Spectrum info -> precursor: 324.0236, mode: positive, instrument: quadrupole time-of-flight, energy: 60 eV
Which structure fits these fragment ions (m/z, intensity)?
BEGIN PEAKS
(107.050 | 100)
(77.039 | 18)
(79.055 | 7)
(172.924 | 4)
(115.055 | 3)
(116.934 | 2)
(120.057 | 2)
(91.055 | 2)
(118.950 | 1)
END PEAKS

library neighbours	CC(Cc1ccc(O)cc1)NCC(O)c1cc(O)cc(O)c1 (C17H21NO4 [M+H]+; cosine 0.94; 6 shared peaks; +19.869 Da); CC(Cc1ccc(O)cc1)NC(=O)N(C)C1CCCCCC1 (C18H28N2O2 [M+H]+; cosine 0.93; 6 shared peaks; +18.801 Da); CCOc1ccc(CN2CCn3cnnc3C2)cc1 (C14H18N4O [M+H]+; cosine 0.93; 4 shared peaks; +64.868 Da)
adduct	[M+H]+
neutral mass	323.0157
formula	C14H14BrNO3
fragments	107.050 C7H7O+; 79.055 C6H7+; 77.039 C6H5+
groups	amide; phenol; benzene ring; furan; aryl bromide
smiles	CC(Cc1ccc(O)cc1)NC(=O)c1coc(Br)c1
